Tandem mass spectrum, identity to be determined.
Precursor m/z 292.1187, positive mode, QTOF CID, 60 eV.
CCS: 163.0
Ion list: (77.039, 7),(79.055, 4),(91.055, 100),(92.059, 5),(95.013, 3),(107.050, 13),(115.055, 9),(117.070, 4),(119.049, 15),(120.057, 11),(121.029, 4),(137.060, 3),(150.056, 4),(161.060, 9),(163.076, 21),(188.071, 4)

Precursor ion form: [M+H]+
Best-fit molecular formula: C15H17NO5
Substance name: 1-{[2-(2,3-dihydro-1,4-benzodioxin-6-yl)ethyl]carbamoyl}cyclopropane-1-carboxylic acid
SMILES: O=C(O)C1(C(=O)NCCc2ccc3c(c2)OCCO3)CC1
